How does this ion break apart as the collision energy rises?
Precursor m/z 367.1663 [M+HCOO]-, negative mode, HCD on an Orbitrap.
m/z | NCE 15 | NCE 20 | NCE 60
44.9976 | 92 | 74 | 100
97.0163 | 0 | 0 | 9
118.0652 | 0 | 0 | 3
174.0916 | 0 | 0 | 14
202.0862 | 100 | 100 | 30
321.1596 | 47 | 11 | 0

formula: C20H22N2O2
smiles: Cc1ccc(N2CC(C(=O)NC(C)c3ccccc3)CC2=O)cc1
